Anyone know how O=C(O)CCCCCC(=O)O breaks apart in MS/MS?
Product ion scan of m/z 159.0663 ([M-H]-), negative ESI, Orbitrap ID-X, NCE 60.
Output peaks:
above 30% of base peak:
44.9978, 95.0498
5-30%:
41.0029, 69.0342, 93.0341, 97.0654
